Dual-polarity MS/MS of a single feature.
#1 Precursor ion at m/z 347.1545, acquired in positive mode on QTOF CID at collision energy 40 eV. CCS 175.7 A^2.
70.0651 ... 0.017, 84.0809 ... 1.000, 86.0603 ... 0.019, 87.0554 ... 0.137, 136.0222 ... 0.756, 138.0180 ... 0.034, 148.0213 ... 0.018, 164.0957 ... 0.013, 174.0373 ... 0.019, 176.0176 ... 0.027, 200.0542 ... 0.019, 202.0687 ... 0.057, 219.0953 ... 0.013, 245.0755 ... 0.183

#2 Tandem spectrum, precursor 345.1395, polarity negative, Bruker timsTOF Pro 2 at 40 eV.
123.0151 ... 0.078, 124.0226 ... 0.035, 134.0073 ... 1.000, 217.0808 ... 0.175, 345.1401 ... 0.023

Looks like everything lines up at 346.1472 from 347.1545 as [M+H]+, 346.1468 from 345.1395 as [M-H]- neutral.
FORMULA: C17H22N4O2S
FRAGMENTS: from the [M-H]- precursor, 217.0808 C12H13N2S-, 134.0073 C7H4NS-
SMILES: CC(=O)NCCNC(=O)N1CCCCC1c1nc2ccccc2s1
